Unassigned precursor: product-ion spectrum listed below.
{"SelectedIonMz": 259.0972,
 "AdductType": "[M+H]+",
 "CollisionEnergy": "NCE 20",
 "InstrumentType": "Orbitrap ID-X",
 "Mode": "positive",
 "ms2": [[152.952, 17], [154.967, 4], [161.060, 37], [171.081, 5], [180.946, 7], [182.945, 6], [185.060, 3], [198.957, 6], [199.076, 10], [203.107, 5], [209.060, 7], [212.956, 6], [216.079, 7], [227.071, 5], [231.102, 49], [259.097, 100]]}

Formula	C15H14O4
Smiles	COc1ccc(C=Cc2cc(OC)cc(=O)o2)cc1
Name	Yangonin
